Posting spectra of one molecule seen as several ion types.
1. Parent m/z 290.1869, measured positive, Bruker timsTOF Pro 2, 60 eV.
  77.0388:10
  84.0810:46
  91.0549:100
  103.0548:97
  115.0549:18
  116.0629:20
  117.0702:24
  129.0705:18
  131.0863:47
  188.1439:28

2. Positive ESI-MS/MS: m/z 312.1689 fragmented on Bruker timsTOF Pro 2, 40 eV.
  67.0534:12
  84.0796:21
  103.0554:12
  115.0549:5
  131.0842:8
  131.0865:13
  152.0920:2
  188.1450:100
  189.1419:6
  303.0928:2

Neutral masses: 289.1796 from 290.1869 as [M+H]+, 289.1797 from 312.1689 as [M+Na]+.
{"formula": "C16H23N3O2", "fragments": "from the [M+H]+ precursor, 188.1439 C13H18N+; 131.0863 C10H11+; 103.0548 C8H7+; 91.0549 C7H7+; 84.0810 C5H10N+", "smiles": "C(=O)(NC(=O)NC)C(C)N1CCC(c2ccccc2)CC1"}
